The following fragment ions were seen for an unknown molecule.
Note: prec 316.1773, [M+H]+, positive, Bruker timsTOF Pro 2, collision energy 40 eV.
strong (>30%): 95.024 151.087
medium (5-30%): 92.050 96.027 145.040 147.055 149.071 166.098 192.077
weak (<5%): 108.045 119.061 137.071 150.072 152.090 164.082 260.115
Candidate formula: C16H21N5O2. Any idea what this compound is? 3-methyl-7-[1-(2-methylpropyl)-1H-pyrazole-4-carbonyl]-3H,4H,5H,6H,7H,8H-pyrido[3,4-d]pyrimidin-4-one. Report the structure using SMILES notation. CC(C)Cn1cc(C(=O)N2CCc3c(ncn(C)c3=O)C2)cn1.
